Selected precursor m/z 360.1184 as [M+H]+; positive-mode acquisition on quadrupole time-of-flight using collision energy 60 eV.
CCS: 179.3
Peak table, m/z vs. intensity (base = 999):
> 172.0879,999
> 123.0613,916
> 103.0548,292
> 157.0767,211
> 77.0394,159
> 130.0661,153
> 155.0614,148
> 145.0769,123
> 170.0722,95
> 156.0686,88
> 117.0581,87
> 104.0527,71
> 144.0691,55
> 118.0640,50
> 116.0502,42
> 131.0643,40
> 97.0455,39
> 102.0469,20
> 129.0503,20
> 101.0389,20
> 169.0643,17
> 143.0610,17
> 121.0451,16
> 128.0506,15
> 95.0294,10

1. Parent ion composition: C18H19FN3O2S+
2. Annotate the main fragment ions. 156.0686 C10H8N2+, 123.0613 C8H8F+, 97.0455 C6H6F+
3. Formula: C18H18FN3O2S
4. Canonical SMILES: Cc1ccc(CS(=O)(=O)NCc2ccccc2-n2ccnc2)c(F)c1
